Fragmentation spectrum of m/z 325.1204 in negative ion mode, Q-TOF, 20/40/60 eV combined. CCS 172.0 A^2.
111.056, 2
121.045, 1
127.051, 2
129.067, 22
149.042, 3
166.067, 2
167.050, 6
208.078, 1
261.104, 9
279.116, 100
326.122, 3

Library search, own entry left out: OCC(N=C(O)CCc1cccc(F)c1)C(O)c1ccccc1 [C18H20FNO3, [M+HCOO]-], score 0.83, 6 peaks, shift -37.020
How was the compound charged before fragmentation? [M+HCOO]-
Formula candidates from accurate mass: C12H19F3N2S (+0.3 ppm), C14H17FN2O3 (-0.4 ppm), C12H14F2N6 (-9.3 ppm); 23 CHNOPSFCl formulas within 10 ppm
What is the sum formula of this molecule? C14H17FN2O3
Key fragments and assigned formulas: 279.116 C14H16FN2O3-, 261.104 C14H14FN2O2-, 129.067 C5H9N2O2-
RDB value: 7
Q: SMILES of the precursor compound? NC(=O)C1CC(O)CN1C(=O)CCc1ccc(F)cc1
